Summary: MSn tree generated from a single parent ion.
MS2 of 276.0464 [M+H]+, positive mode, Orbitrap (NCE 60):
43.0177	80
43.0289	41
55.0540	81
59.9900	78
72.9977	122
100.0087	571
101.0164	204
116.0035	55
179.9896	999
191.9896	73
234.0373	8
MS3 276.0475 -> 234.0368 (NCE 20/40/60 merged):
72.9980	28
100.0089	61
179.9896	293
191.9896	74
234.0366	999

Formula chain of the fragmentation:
C9H14N3O3S2+ -(C2H2O)-> C7H12N3O2S2+
1. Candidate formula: C9H13N3O3S2
2. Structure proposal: CC(=O)Nc1ncc(S(=O)(=O)NCC2CC2)s1
